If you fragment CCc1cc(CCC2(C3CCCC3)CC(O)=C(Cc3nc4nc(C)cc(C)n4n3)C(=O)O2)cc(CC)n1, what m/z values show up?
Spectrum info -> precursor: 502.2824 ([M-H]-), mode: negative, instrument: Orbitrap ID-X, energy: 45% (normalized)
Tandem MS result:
147.0676 46 C7H7N4-
148.1131 56 C10H14N-
161.0832 13 C8H9N4-
199.0986 14 C11H11N4-
201.0779 100 C10H9N4O-
219.0883 18 C10H11N4O2-
243.0882 33 C12H11N4O2-
258.1857 9 C17H24NO-
297.1712 22 C17H21N4O-
309.1712 11 C18H21N4O-
458.2911 43 C28H36N5O-
502.2812 10 C29H36N5O3-
